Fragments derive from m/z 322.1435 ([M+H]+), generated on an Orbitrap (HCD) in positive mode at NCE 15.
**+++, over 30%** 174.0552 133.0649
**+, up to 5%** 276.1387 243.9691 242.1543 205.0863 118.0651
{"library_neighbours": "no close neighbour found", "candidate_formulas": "C20H19NO3 (-0.8 ppm), C11H21FN5O3P (-1.2 ppm), C13H25ClN3O2P (-3.3 ppm); 21 CHNOPSFCl formulas within 5 ppm", "formula": "C20H19NO3", "neutral_losses": "CH2O2 (formic acid (or H2O + CO)) to 276.1387", "smiles": "Cc1ccc(C(=O)CC(C(=O)O)c2c[nH]c3ccccc23)c(C)c1", "name": "Auxinole"}
